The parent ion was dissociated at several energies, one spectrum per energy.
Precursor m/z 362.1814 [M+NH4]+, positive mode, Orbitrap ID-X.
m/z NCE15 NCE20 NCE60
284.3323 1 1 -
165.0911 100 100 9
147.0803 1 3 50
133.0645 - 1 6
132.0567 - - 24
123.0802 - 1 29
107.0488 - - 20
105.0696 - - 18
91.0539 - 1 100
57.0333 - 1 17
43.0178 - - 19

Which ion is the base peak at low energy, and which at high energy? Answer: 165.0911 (C10H13O2+) and 91.0539 (C7H7+), respectively.
Formula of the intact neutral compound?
C16H24O8
How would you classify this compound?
Organooxygen compounds / Carbohydrates and carbohydrate conjugates
Name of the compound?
2-[2-hydroxy-1-(4-methoxyphenyl)propoxy]-6-(hydroxymethyl)oxane-3,4,5-triol
Write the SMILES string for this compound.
COc1ccc(C(OC2OC(CO)C(O)C(O)C2O)C(C)O)cc1
